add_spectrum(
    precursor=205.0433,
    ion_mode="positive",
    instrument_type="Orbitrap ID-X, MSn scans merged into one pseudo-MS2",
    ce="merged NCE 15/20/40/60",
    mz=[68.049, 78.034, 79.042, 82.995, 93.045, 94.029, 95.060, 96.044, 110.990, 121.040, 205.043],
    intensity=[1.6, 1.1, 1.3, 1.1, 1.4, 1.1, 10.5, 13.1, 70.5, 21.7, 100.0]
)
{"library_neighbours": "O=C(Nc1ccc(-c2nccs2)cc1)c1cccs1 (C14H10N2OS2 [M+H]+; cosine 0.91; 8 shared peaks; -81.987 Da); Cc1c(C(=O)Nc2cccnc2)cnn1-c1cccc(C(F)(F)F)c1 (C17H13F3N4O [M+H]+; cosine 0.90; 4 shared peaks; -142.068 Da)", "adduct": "[M+H]+", "neutral_mass": "204.0357", "formula": "C10H8N2OS", "class": "Thiophenes / Thiophene carboxylic acids and derivatives", "smiles": "O=C(Nc1cccnc1)c1cccs1"}
